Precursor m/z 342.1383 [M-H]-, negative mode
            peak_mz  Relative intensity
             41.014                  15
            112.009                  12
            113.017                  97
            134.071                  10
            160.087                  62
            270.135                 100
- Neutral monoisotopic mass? 343.1467
- Candidate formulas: C17H21N5OS (-3.2 ppm), C11H20F3N5O4 (-3.4 ppm), C13H23F2NO7 (+3.8 ppm), C18H27Cl2NO (-4.1 ppm); 24 CHNOPSFCl formulas within 5 ppm
- Which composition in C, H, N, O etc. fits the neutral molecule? C17H21N5OS
- If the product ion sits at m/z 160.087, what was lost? C8H10N2OS
- Which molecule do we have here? 1-{5H,6H,7H-cyclopenta[c]pyridazin-3-yl}-N-(4-methyl-1,3-thiazol-2-yl)piperidine-3-carboxamide
- Tentative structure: Cc1csc(NC(=O)C2CCCN(c3cc4c(nn3)CCC4)C2)n1
- MS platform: Orbitrap ID-X
- CE: 60% (normalized)
